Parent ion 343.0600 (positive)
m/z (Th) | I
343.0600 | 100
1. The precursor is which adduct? [M+H]+
2. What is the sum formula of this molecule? C14H18N2O2S3
3. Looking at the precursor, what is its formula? C14H19N2O2S3+
4. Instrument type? Orbitrap ID-X
5. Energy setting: NCE 20
